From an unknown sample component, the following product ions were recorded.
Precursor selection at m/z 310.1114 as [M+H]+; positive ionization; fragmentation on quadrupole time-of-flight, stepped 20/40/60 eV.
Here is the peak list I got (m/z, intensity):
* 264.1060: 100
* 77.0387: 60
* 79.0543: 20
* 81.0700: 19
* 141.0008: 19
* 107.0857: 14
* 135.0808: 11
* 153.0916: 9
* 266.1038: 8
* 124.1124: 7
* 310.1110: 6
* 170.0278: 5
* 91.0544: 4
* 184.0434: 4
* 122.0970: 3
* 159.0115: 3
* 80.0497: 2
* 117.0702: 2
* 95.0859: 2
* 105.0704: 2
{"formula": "C15H19NO4S", "name": "1-(benzenesulfonyl)-octahydro-1H-indole-2-carboxylic acid", "smiles": "O=C(O)C1CC2CCCCC2N1S(=O)(=O)c1ccccc1"}
